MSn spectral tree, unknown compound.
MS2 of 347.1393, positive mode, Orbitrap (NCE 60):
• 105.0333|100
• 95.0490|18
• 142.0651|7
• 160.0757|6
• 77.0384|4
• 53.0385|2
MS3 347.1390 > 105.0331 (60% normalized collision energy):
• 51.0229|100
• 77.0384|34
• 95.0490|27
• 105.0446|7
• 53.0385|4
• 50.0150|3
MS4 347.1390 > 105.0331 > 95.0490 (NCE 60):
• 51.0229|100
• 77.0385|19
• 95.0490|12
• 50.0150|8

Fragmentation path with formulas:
C21H19N2O3+ -(C14H14N2O2)-> C7H5O+
1. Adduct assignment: [M+H]+
2. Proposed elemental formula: C21H18N2O3
3. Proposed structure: CCOC(=O)CC1(C#N)c2ccccc2C=CN1C(=O)c1ccccc1
4. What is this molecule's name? ethyl(2-benzoyl-1-cyano-1,2-dihydro-1-isoquinolinyl)acetate
